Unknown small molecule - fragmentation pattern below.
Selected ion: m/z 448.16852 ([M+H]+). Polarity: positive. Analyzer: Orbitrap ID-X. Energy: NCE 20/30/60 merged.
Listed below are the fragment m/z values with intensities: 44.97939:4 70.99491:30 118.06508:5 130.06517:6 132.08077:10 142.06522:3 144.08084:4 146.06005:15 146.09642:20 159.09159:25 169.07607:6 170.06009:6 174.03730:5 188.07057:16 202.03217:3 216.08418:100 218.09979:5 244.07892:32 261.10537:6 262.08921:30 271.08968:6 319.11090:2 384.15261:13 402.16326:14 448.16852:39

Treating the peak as [M+H]+ leaves a neutral of 448.16852 - 1.0073 = 447.1612 Da.
My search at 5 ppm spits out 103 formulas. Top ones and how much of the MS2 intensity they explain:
C15H23F2N9O3S 0.0 ppm, 100%
C25H25N3O3S -0.9 ppm, 100%
C16H27FN7O3PS -1.2 ppm, 100%
C19H26N7O2PS +1.4 ppm, 97%
C17H27ClFN7O2S -1.6 ppm, 97%
Tied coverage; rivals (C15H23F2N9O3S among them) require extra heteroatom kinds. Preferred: C25H25N3O3S, -0.9 ppm, RDBE 15.
Product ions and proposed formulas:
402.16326 C24H24N3OS+, loss of formic acid (or H2O + CO) (CH2O2)
384.15261 C24H22N3S+, loss of CH4O3
244.07892 C14H14NOS+, loss of C11H12N2O2
216.08418 C13H14NS+, loss of C12H12N2O3
188.07057 C11H10NO2+, loss of C14H16N2OS
159.09159 C10H11N2+, loss of C15H15NO3S; tryptophan immonium
146.09642 C10H12N+, loss of C15H14N2O3S
132.08077 C9H10N+, loss of C16H16N2O3S
130.06517 C9H8N+, loss of C16H18N2O3S; indolylmethyl (quinolinium)
Which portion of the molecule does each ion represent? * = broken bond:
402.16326 *C(Cc1c[nH]c2ccccc12)NC(=O)Cc1csc(-c2ccc(C(C)C)cc2)n1
244.07892 *C(=O)Cc1csc(-c2ccc(C(C)C)cc2)n1
216.08418 *Cc1csc(-c2ccc(C(C)C)cc2)n1
188.07057 *C(Cc1c[nH]c2ccccc12)C(=O)O
Everything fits (2S)-3-(1H-indol-3-yl)-2-(2-{2-[4-(propan-2-yl)phenyl]-1,3-thiazol-4-yl}acetamido)propanoic acid, C25H25N3O3S, SMILES CC(C)c1ccc(-c2nc(CC(=O)NC(Cc3c[nH]c4ccccc34)C(=O)O)cs2)cc1.
Without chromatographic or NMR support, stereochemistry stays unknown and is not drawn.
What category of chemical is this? Organic acids and derivatives > Carboxylic acids and derivatives
